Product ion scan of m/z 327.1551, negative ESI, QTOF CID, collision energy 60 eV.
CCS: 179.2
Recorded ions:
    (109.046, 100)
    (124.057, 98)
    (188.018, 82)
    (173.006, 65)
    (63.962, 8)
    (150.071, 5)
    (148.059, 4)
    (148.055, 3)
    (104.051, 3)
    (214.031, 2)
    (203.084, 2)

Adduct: [M-H]-
Formula: C16H25FN2O2S
Rdbe: 5
Groups: secondary amine; sulfonamide; benzene ring; piperidine; aryl fluoride
Smiles: Cc1cc(S(=O)(=O)NC2CC(C)(C)NC(C)(C)C2)ccc1F
